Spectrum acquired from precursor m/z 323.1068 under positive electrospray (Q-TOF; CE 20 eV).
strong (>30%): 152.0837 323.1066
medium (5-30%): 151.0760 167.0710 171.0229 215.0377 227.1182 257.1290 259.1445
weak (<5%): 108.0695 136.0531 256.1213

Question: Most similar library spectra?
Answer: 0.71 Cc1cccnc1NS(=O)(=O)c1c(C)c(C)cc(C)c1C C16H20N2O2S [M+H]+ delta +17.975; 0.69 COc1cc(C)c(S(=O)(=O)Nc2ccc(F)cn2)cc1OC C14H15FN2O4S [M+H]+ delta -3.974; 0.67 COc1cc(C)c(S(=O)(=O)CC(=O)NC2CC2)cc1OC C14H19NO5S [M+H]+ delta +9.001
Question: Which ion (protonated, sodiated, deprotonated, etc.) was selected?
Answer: [M+H]+
Question: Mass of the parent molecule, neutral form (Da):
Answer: 322.0987
Question: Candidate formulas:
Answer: C15H18N2O4S (+2.5 ppm), C10H16ClF5N4 (+3.6 ppm), C14H21Cl2FN2O (-6.1 ppm), C15H15FN2O5 (+9.4 ppm), C8H10F4N10 (-9.6 ppm); 70 CHNOPSFCl formulas within 10 ppm
Question: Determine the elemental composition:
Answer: C15H18N2O4S
Question: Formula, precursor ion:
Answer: C15H19N2O4S+
Question: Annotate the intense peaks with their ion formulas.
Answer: 215.0377 C9H11O4S+; 152.0837 C9H12O2+; 151.0760 C9H11O2+
Question: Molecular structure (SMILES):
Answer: COc1cc(C)c(S(=O)(=O)Nc2ccc(C)cn2)cc1OC
